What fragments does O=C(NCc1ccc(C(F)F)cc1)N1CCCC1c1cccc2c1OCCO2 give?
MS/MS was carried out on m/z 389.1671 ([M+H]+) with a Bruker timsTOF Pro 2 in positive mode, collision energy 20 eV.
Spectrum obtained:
strong (>30%): 389.1680 206.1184
medium (5-30%): 253.1156 189.0919 70.0660 232.0973
weak (<5%): 158.0784 163.0408
